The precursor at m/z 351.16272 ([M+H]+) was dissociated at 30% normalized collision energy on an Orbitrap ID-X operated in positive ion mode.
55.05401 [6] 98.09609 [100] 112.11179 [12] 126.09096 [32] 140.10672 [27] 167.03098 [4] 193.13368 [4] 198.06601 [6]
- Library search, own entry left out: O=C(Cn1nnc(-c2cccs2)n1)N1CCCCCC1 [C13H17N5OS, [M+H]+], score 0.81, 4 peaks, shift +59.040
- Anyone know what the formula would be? C17H20F2N4O2
- Calculated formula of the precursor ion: C17H21F2N4O2+
- For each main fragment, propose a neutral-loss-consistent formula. 140.10672 C8H14NO+, 126.09096 C7H12NO+, 112.11179 C7H14N+, 98.09609 C6H12N+, 55.05401 C4H7+
- Structure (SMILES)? CC1CCCCN1C(=O)Cn1cc(COc2cc(F)cc(F)c2)nn1
